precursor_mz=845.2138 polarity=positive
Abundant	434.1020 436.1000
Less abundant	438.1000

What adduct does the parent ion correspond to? [2M+Na]+. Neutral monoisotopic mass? 411.1116. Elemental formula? C19H23Cl2N3O3. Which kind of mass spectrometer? Bruker timsTOF Pro 2. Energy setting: stepped 20/40/60 eV. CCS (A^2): 284.0.
